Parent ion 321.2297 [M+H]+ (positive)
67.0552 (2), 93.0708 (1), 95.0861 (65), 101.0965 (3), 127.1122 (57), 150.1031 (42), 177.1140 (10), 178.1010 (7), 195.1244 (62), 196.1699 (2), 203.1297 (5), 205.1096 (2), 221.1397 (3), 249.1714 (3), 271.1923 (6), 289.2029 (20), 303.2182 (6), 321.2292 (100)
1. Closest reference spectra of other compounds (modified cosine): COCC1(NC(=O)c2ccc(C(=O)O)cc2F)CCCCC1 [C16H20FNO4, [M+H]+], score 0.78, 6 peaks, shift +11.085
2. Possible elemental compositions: C14H29FN4O3 (+0.2 ppm), C17H28N4O2 (+3.7 ppm), C12H29ClN8 (+6.4 ppm), C16H32O6 (+7.9 ppm), C10H25FN10O (+8.6 ppm); 12 CHNOPSFCl formulas within 10 ppm
3. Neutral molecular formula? C17H28N4O2
4. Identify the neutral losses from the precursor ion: CH4O (methanol) to 289.2029
5. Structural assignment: COC1(C)CC(NC2CCCN(c3ccn(C)n3)C2=O)C1(C)C
6. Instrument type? Bruker timsTOF Pro 2
7. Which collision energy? 20 eV
8. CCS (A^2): 185.0
